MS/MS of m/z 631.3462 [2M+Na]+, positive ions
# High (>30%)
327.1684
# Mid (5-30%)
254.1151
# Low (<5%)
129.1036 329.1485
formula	C17H24N2O3
smiles	CNC(=O)CC1(O)CCCN(C(=O)c2cc(C)ccc2C)C1
instrument	Bruker timsTOF Pro 2
collision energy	60 eV
ccs	244.7
